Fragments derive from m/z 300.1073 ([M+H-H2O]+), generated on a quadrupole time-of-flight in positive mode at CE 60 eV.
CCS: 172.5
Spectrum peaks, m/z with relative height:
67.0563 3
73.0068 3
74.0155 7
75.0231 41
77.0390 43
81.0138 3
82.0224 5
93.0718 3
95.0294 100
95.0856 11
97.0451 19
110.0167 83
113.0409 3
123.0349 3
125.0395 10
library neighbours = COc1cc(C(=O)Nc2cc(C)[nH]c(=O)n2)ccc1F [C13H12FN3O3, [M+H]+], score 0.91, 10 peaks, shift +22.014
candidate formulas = C12H14F3N5O2 (+2.0 ppm), C14H20FNO4S (+2.8 ppm), C15H11N9 (-9.9 ppm); 47 CHNOPSFCl formulas within 10 ppm
formula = C14H20FNO4S
smiles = COc1cc(S(=O)(=O)NCC2CCCCC2O)ccc1F
